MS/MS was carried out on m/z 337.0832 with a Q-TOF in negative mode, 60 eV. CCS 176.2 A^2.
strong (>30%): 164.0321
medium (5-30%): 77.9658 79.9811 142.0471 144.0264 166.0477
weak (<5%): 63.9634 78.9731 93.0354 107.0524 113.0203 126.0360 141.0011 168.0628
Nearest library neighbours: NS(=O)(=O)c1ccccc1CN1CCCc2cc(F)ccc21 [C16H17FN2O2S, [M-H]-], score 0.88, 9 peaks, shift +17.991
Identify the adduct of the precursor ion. [M-H]-
What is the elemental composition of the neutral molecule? C16H16F2N2O2S
Candidate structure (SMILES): C1Cc2cc(F)c(F)cc2N(Cc2ccccc2S(N)(=O)=O)C1
